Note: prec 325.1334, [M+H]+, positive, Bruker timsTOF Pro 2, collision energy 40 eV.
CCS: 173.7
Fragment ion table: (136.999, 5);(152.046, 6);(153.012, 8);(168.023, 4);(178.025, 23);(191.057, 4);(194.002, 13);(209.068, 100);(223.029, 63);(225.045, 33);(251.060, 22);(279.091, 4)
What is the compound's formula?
C14H20N4O3S
Inferred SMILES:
Cc1nc(SCCO)c2c(=O)n(C)c(=O)n(CC(C)C)c2n1
